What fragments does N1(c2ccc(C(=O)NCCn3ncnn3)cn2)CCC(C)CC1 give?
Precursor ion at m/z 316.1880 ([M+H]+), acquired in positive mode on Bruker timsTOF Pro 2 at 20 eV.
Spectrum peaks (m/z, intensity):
100.113 9
189.078 16
191.142 2
203.118 39
232.145 2
244.169 4
245.177 47
246.169 16
260.172 4
261.171 3
288.182 100
316.189 41
Collision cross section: 182.1
